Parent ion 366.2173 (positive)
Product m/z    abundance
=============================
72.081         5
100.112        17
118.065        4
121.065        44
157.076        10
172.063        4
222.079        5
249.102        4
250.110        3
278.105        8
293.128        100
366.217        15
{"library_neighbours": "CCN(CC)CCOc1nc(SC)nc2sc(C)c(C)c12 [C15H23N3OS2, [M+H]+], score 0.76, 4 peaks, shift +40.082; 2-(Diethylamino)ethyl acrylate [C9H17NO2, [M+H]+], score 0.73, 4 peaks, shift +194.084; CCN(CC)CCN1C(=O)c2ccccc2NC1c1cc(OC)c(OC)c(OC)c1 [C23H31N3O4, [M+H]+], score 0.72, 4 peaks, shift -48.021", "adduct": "[M+H]+", "formula": "C22H27N3O2", "fragments": "293.128 C18H17N2O2+; 278.105 C17H14N2O2+; 157.076 C10H9N2+; 121.065 C8H9O+; 100.112 C6H14N+", "neutral_losses": "C4H11N (diethylamine) to 293.128", "class": "Benzodiazines", "smiles": "C(CN(CC)CC)n1c(=O)c(Cc2ccc(OC)cc2)nc2ccccc21", "name": "Caroverine", "instrument": "Orbitrap ID-X", "collision_energy": "stepped or merged NCE 20/30/60"}
